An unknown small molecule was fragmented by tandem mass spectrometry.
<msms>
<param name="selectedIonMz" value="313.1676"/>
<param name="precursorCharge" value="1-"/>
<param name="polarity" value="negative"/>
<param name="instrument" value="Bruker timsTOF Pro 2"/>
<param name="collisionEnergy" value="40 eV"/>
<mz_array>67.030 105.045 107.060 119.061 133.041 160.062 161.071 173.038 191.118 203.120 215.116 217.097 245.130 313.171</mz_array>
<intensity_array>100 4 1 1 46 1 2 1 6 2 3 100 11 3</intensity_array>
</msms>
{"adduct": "[M-H]-", "formula": "C17H22N4O2", "smiles": "CC(C)CC(=O)Nc1ccc(NC(=O)CCn2cccn2)cc1", "name": "3-methyl-N-{4-[3-(1H-pyrazol-1-yl)propanamido]phenyl}butanamide"}
